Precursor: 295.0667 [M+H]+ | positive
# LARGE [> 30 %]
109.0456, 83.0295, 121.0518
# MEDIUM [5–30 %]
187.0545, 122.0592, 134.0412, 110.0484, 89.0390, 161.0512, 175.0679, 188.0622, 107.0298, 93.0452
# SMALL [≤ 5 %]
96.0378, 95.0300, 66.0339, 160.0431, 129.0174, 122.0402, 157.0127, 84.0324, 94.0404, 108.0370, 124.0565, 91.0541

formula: C12H11FN4O2S
smiles: Cc1ccc(S(=O)(=O)Nc2[nH]nc(C)c2C#N)cc1F
instrument: Bruker timsTOF Pro 2
collision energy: 60 eV
ccs: 169.1
